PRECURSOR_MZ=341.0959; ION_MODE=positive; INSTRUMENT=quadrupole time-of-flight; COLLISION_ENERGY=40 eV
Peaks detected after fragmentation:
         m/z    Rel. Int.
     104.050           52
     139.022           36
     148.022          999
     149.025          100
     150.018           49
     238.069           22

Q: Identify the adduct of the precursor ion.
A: [M+H]+
Q: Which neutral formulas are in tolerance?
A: C18H16N2O3S (+1.4 ppm), C13H19F3N2OS2 (-1.4 ppm), C16H21O4PS (-3.5 ppm), C8H17ClF4N6S (+7.7 ppm); 96 CHNOPSFCl formulas within 10 ppm
Q: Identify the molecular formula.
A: C18H16N2O3S
Q: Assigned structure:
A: O=C(Cc1ccccc1)NCC(=O)OCc1nc2ccccc2s1
